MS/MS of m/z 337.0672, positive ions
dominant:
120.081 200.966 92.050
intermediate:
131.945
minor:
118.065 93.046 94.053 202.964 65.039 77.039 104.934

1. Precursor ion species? [M+H]+
2. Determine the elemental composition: C14H17BrN4O
3. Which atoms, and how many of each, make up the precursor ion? C14H18BrN4O+
4. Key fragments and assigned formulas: 200.966 C6H6BrN2O+; 120.081 C8H10N+; 118.065 C8H8N+; 93.046 C5H5N2+; 92.050 C6H6N+
5. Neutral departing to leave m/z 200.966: C8H12N2
6. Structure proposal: Cc1cccnc1CCNC(=O)c1nn(C)c(C)c1Br
7. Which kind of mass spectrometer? Bruker timsTOF Pro 2
8. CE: 60 eV
